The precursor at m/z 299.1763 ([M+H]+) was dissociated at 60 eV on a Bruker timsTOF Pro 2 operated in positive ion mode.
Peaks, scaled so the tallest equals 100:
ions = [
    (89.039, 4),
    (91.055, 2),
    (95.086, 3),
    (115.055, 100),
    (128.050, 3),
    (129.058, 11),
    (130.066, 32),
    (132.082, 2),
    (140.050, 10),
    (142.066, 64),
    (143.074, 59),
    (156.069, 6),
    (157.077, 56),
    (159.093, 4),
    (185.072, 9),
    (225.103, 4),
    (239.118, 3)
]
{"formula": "C18H22N2O2", "groups": "amide; benzene ring; pyridine", "smiles": "CCC1(C(=O)NCc2cnc3ccccc3c2)CCOCC1"}
